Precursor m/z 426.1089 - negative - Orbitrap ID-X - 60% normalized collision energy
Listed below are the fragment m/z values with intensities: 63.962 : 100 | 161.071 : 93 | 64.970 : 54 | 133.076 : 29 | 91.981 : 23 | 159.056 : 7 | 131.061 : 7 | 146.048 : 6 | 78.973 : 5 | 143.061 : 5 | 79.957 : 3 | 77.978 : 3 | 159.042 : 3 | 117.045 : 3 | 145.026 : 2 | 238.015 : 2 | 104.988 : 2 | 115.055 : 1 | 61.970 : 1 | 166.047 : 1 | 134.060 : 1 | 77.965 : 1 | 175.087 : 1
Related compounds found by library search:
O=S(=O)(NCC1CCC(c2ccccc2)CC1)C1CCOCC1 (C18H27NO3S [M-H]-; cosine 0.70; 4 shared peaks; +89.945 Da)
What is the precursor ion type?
[M-H]-
Neutral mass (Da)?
427.1177
Top-ranked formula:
C19H20F3N3O3S
Exercise: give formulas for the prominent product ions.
161.071 C9H9N2O-, 133.076 C8H9N2-, 91.981 CH2NO2S-, 64.970 HO2S-, 63.962 O2S-
Lost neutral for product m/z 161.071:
C10H10F3NO2S
Sum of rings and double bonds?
10
functional_groups:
sulfonamide, benzene ring, furan, pyrazole, trifluoromethyl
Best-matching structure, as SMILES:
Cc1nn(CCNS(=O)(=O)Cc2ccc(C(F)(F)F)cc2)c(C)c1-c1ccco1
